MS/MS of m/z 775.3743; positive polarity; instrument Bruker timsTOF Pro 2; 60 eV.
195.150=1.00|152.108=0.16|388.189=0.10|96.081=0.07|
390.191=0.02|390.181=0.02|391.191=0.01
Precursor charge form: [2M+H]+
Top-ranked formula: C20H26ClN5O
Elucidated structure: Cn1c(CN2CCC(N3CCCCC3=O)CC2)nnc1-c1ccc(Cl)cc1
Annotated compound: 1'-{[5-(4-chlorophenyl)-4-methyl-4H-1,2,4-triazol-3-yl]methyl}-[1,4'-bipiperidin]-2-one
